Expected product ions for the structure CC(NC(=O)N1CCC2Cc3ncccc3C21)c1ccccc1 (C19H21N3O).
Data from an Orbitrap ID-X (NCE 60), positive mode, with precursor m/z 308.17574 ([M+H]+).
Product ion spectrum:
High (above 30% of base peak): 144.08108 [C10H10N+] | Mid (5-30%): 105.07000 [C8H9+] 132.08107 [C9H10N+] | Low (below 5%): 143.07340 [C10H9N+] 161.10785 [C10H13N2+]
